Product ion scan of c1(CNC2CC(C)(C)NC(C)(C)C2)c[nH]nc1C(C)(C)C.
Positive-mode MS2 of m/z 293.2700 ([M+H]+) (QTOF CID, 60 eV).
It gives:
s (above 30% of base peak) | 122.0843 [C7H10N2+]
m (5-30%) | 95.0610 121.0765 [C7H9N2+] 137.1077 [C8H13N2+] 83.0612 [C4H7N2+]
w (below 5%) | 109.0765 [C6H9N2+] 80.0504 [C5H6N+] 107.0614 [C6H7N2+] 94.0657 [C6H8N+] 81.0452 [C4H5N2+]
